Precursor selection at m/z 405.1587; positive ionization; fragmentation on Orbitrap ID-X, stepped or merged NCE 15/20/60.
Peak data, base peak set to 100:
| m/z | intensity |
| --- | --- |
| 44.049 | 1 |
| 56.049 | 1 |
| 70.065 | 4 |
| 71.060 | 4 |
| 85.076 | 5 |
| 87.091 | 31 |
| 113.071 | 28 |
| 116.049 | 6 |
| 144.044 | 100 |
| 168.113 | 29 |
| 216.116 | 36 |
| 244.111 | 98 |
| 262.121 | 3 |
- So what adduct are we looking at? [M+H]+
- Chemical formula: C19H24N4O4S
- Assigned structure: CSCCC(NC(=O)N1CCN(C(=O)c2c[nH]c3ccccc23)CC1)C(=O)O
